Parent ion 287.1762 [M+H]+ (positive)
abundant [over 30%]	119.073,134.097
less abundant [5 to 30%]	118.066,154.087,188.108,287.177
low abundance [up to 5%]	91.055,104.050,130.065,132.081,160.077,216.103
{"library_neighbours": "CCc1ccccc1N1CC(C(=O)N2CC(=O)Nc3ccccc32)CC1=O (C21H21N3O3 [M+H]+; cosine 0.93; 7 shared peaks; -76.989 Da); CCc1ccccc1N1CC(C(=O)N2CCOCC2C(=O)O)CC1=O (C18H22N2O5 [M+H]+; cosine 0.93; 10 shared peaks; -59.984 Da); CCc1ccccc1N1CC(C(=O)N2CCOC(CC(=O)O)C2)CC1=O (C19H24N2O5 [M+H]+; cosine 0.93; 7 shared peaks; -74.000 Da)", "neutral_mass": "286.1681", "candidate_formulas": "C10H22N8S (+0.4 ppm), C17H22N2O2 (+2.8 ppm), C7H20F2N8O2 (+4.2 ppm), C10H19FN8O (+8.2 ppm), C12H20F2N6 (-9.9 ppm); 17 CHNOPSFCl formulas within 10 ppm", "formula": "C17H22N2O2", "fragments": "188.108 C12H14NO+, 154.087 C8H12NO2+, 134.097 C9H12N+, 119.073 C8H9N+, 118.066 C8H8N+, 91.055 C7H7+", "name": "1-(2-ethylphenyl)-N-(2-methylcyclopropyl)-5-oxopyrrolidine-3-carboxamide", "smiles": "CCc1ccccc1N1CC(C(=O)NC2CC2C)CC1=O", "instrument": "Bruker timsTOF Pro 2", "collision_energy": "stepped 20/40/60 eV", "ccs": "170.8"}
